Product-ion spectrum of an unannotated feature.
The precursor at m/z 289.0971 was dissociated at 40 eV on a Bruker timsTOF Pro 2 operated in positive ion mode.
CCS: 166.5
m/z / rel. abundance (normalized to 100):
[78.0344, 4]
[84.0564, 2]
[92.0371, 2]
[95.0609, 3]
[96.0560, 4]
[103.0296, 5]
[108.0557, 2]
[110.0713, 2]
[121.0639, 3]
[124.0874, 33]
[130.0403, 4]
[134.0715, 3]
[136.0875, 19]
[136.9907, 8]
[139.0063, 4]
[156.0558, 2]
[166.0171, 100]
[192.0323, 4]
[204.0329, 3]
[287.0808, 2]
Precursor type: [M+H]+
Monoisotopic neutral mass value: 288.0890
Formula: C13H13ClN6
Substructure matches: aniline nitrogen; nitrile; pyridine; pyrrolidine; aryl chloride
Output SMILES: Cc1nc(C2CCN(c3ncc(C#N)cc3Cl)C2)n[nH]1
